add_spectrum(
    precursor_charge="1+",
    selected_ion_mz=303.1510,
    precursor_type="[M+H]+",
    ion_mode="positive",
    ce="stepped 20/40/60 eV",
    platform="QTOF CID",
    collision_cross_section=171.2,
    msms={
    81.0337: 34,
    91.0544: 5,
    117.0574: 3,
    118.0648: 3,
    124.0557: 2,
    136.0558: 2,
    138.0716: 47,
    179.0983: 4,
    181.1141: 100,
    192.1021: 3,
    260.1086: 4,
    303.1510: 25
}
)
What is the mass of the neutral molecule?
302.1431
Which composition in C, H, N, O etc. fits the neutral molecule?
C17H19FN2O2
Which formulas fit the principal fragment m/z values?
260.1086 C15H15FNO2+, 181.1141 C10H14FN2+, 179.0983 C10H12FN2+, 138.0716 C8H9FN+, 118.0648 C8H8N+, 81.0337 C5H5O+
Translate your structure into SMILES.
O=C(CCc1ccco1)N1CCN(c2ccccc2F)CC1
